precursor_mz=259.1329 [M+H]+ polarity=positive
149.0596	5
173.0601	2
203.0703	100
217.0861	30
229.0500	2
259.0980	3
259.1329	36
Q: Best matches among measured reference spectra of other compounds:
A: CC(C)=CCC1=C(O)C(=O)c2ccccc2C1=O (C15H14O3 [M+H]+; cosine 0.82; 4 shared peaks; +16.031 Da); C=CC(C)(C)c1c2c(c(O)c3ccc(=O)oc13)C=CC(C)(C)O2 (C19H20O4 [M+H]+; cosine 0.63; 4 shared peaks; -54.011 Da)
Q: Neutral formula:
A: C16H18O3
Q: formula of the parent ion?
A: C16H19O3+
Q: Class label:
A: Organoheterocyclic compounds > Benzopyrans > 1-benzopyrans
Q: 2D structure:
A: C=CC(C)(C)c1c(OC)oc2cccc(C)c2c1=O
Q: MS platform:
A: Orbitrap ID-X
Q: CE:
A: NCE 30
